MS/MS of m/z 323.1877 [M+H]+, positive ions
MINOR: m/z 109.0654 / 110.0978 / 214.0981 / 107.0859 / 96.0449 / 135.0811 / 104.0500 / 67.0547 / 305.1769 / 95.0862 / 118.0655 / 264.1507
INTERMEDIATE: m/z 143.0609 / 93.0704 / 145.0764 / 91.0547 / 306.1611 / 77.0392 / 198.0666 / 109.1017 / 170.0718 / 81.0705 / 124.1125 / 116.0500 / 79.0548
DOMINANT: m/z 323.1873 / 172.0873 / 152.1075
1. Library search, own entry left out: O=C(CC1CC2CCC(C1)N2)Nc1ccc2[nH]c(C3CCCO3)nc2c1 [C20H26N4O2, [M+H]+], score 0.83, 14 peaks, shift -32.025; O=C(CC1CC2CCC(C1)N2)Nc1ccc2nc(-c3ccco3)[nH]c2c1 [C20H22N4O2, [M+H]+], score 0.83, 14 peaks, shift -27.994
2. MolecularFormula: C19H22N4O
3. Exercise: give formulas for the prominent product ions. 172.0873 C10H10N3+, 152.1075 C9H14NO+, 93.0704 C7H9+
4. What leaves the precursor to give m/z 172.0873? C9H13NO
5. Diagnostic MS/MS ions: 77.0392 = phenyl
6. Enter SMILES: O=C(CC1CC2CCC(C1)N2)Nc1cnc(-c2ccccc2)nc1
7. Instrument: Bruker timsTOF Pro 2
8. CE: stepped 20/40/60 eV
9. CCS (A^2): 191.9
